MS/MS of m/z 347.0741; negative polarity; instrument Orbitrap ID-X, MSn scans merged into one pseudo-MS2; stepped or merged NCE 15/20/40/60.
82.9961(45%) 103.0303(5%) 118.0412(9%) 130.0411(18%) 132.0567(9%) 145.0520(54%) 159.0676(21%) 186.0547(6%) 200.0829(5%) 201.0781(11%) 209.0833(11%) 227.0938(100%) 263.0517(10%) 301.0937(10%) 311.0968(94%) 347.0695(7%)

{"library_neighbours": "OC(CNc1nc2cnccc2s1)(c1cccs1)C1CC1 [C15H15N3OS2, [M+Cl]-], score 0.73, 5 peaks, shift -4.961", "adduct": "[M+Cl]-", "formula": "C16H16N4OS", "fragments": "311.0968 C16H15N4OS-, 227.0938 C12H11N4O-, 145.0520 C7H5N4-", "neutral_losses": "ClH (hydrogen chloride) to 311.0968", "smiles": "C1CC1C(O)(CNc1ncnc2ncccc12)c1cccs1"}
